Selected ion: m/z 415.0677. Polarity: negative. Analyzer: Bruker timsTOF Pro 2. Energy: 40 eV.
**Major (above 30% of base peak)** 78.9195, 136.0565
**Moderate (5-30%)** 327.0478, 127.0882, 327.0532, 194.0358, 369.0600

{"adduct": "[M+HCOO]-", "formula": "C16H20BrFN2O2", "fragments": "369.0600 C16H19BrFN2O2-; 327.0532 C14H17BrFN2O-; 136.0565 C8H7FN-; 127.0882 C6H11N2O-; 78.9195 Br-", "diagnostic_ions": "78.9195 = bromide", "smiles": "CC(=O)N1CCCC(C(=O)NCCc2ccc(F)c(Br)c2)C1"}
